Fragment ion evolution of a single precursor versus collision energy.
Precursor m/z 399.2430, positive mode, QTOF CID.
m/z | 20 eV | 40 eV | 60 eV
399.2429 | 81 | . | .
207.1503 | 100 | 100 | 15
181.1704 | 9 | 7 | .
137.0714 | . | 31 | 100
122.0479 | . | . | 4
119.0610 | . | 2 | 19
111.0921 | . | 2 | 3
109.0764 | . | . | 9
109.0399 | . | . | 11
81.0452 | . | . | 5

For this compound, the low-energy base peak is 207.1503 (C12H19N2O+) and the high-energy base peak is 137.0714 (C7H9N2O+).
1. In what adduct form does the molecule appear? [M+H]+
2. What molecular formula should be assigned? C19H34N4O3S
3. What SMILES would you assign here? CC(C)CCn1ncc(C(=O)NCC2CCN(S(C)(=O)=O)CC2)c1C(C)C
